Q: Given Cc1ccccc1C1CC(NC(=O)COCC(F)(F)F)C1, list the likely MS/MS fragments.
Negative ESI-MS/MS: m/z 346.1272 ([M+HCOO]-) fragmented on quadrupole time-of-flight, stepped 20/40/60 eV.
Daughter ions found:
strong (>30%): 260.108 300.126
medium (5-30%): 280.109 280.116
